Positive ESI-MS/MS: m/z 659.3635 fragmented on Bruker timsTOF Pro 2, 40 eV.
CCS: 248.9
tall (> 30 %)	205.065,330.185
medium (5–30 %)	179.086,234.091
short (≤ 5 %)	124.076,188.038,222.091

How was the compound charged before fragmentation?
[2M+H]+
Deduce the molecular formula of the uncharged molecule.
C15H27N3O3S
What's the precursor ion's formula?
C30H55N6O6S2+
Label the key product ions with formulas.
234.091 C8H16N3O3S+, 222.091 C7H16N3O3S+
Compound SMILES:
NS(=O)(=O)CC1CCN(C(=O)NCC2(C3CC3)CCC2)CC1
